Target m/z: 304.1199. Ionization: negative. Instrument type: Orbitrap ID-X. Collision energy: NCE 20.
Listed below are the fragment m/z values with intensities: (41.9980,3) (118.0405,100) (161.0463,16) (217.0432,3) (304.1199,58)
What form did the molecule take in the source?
[M-H]-
State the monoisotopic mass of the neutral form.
305.1277
Give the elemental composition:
C17H15N5O
Diagnostic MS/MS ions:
41.9980 = cyanate
Best-matching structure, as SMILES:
C(CNC(=O)c1ccc2nccn2n1)c1c[nH]c2ccccc12
What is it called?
N-[2-(1H-indol-3-yl)ethyl]imidazo[1,2-b]pyridazine-6-carboxamide
